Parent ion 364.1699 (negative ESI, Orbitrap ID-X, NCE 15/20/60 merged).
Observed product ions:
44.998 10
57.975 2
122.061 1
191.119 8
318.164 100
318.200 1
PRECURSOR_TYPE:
[M+HCOO]-
State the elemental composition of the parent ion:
C18H26N3O3S-
Which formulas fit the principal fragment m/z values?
318.164 C17H24N3OS-; 191.119 C11H15N2O-
m/z 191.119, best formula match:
C11H15N2O-
Identify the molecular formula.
C17H25N3OS
What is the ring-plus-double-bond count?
7
Functional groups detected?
methoxy, aniline nitrogen, benzene ring, piperazine
Write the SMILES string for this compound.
COc1cccc(N2CCN(C(=S)NC3CCCC3)CC2)c1
